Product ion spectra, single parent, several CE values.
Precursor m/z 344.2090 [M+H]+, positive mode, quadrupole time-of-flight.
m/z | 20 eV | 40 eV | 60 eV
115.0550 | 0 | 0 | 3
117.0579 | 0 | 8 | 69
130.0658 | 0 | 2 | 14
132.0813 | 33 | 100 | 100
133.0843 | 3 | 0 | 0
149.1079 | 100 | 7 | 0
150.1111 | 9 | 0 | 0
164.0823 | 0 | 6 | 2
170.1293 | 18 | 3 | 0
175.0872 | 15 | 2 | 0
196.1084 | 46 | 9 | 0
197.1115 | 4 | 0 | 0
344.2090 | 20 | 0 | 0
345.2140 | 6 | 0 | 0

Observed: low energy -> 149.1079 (C9H13N2+) base peak; high energy -> 132.0813 (C9H10N+) base peak.
FRAGMENTS: 196.1084 C9H14N3O2+; 175.0872 C10H11N2O+; 170.1293 C8H16N3O+; 149.1079 C9H13N2+; 132.0813 C9H10N+; 130.0658 C9H8N+; 117.0579 C8H7N+
FORMULA: C18H25N5O2
SMILES: COCCn1nc(C)c(NC(=O)NC2CCCc3cccnc32)c1C
NAME: 3-[1-(2-methoxyethyl)-3,5-dimethyl-1H-pyrazol-4-yl]-1-[(8S)-5,6,7,8-tetrahydroquinolin-8-yl]urea
